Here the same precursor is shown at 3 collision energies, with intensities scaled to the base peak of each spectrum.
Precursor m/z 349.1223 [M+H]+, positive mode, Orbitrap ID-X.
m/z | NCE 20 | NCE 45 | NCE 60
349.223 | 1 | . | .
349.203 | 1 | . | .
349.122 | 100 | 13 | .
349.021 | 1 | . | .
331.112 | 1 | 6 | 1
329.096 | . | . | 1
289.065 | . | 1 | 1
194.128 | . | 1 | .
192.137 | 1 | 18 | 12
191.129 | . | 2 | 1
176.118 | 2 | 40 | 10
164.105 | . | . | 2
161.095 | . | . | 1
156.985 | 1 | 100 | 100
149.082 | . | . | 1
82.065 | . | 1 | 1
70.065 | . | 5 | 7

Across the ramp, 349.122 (C17H19ClFN4O+) is the base peak at the low end and 156.985 (C7H3ClFO+) at the high end.
Question: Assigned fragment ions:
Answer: 192.137 C10H16N4+, 176.118 C10H14N3+, 156.985 C7H3ClFO+
Question: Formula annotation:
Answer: C17H18ClFN4O
Question: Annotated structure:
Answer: Cc1cc(CNC(=O)c2ccc(F)cc2Cl)nc(N2CCCC2)n1
